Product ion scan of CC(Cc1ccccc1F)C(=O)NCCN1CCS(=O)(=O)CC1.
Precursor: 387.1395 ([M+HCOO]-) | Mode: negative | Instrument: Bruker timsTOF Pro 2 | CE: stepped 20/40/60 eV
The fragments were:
> 30 % at m/z 105.0012	160.0761	321.1281	341.1355.
5–30 % at m/z 78.9864	158.0600	229.1363	293.0957.
≤ 5 % at m/z 63.9629	203.1202	387.1412.
Collision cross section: 186.8
